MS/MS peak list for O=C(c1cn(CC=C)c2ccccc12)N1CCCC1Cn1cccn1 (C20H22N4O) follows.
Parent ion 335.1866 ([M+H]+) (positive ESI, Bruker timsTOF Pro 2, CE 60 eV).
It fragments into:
77.0384 2.2 "C6H5+" | 101.0385 3.6 "C8H5+" | 115.0421 16.8 "C8H5N+" | 116.0498 8.8 "C8H6N+" | 117.0567 4.8 "C8H7N+" | 127.0549 16.2 | 129.0703 75.0 | 141.0584 4.2 "C10H7N+" | 143.0369 41.1 | 144.0446 35.4 "C9H6NO+" | 154.0659 40.9 "C11H8N+" | 155.0730 26.8 "C11H9N+" | 156.0451 41.8 "C10H6NO+" | 156.0815 92.7 "C11H10N+" | 184.0763 100.0 "C12H10NO+" | 226.1118 3.3 "C14H14N2O+"
